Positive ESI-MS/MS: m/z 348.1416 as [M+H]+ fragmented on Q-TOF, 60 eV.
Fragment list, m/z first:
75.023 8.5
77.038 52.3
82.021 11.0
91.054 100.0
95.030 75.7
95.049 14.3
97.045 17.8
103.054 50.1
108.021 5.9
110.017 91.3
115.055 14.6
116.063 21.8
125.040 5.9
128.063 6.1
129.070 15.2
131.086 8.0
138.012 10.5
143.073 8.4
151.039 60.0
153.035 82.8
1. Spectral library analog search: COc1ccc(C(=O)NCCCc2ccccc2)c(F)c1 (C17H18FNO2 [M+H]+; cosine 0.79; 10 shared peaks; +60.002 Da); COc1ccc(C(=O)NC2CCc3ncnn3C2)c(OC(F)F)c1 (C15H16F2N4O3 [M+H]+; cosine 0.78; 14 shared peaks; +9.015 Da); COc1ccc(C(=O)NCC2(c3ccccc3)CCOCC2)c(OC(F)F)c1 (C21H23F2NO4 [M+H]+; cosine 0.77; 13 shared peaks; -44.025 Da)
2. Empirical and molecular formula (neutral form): C19H19F2NO3
3. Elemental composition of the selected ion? C19H20F2NO3+
4. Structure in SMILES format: COc1ccc(C(=O)NCC2(c3ccccc3)CC2)c(OC(F)F)c1
